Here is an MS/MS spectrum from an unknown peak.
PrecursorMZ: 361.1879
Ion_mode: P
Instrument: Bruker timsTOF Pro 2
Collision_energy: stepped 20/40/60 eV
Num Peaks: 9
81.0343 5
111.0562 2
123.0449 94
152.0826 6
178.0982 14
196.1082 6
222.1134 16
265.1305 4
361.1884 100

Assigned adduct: [M+H]+. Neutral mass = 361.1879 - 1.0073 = 360.1806 Da.
57 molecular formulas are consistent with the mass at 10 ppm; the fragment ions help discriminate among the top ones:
C11H24N10O2S +0.5 ppm, 100%
C15H25FN4O5 -0.8 ppm, 100%
C16H29N2O5P -2.2 ppm, 100%
C18H24N4O4 +2.4 ppm, 100%
C13H25ClN8O2 +4.8 ppm, 100%
Rather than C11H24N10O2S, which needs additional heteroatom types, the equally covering C18H24N4O4 is selected (+2.4 ppm, RDBE 9).
Fragment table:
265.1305 C12H17N4O3+, loss of C6H8O
222.1134 C12H16NO3+, loss of C6H9N3O
196.1082 C9H14N3O2+, loss of C9H11NO2
178.0982 C9H12N3O+, loss of C9H13NO3
152.0826 C7H10N3O+, loss of C11H15NO3
123.0449 C7H7O2+, loss of C11H18N4O2
81.0343 C5H5O+, loss of C13H20N4O3
Fragment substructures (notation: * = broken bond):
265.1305 *C(=O)N1CCOC(CN(C)c2nccn(C)c2=O)C1
222.1134 *CC1CN(C(=O)c2cc(C)oc2C)CCO1
178.0982 *CC(*)CN(C)c1nccn(C)c1=O
152.0826 *CN(C)c1nccn(C)c1=O
Formula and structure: C18H24N4O4; O=C(c1cc(C)oc1C)N1CCOC(CN(C)c2nccn(C)c2=O)C1
